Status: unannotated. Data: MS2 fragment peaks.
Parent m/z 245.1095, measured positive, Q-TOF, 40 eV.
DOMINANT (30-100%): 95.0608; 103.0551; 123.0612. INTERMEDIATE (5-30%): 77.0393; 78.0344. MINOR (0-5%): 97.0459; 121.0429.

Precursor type [M+H]+; M(neutral) = 245.1095 - 1.0073 = 244.1022 Da.
Taking C14H13FN2O from the 14 candidates at 10 ppm (+4.2 ppm error, RDBE 9).
Peak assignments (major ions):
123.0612 C8H8F+, loss of C6H6N2O
95.0608 C5H7N2+, loss of C9H7FO
Fragment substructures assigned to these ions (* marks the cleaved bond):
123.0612 *C(C)c1cccc(F)c1
95.0608 *Nc1ccccn1
With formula C14H13FN2O, the structure that explains the spectrum is CC(C(=O)Nc1ccccn1)c1cccc(F)c1.
